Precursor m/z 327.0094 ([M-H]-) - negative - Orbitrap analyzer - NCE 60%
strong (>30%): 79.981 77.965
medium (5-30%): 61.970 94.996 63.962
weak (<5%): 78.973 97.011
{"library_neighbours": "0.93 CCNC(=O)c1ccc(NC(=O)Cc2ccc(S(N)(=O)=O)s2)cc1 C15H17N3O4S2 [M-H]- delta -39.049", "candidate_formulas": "C8H5F5N6OS (+0.3 ppm), C10H11F3N2O3S2 (+1.1 ppm), C11H7F2N4O4P (-1.9 ppm); 55 CHNOPSFCl formulas within 5 ppm", "formula": "C10H11F3N2O3S2", "smiles": "NS(=O)(=O)c1ccc(CC(=O)NC2(C(F)(F)F)CC2)s1"}
